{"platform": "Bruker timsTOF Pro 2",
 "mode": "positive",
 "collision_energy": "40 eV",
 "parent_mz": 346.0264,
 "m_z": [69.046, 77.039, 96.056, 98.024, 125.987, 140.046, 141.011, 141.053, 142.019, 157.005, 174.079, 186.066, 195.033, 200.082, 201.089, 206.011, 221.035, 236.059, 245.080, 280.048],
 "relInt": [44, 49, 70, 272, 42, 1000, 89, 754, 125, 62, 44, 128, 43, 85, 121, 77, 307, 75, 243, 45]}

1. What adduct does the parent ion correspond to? [M+H]+
2. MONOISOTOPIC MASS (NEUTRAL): 345.0186
3. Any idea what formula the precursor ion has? C12H13ClN3O5S+
4. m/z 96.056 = C4H6N3+
5. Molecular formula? C12H12ClN3O5S
6. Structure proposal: COc1ccc(S(=O)(=O)Nc2cc(C(=O)O)n(C)n2)cc1Cl
7. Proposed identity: 3-(3-chloro-4-methoxybenzenesulfonamido)-1-methyl-1H-pyrazole-5-carboxylic acid
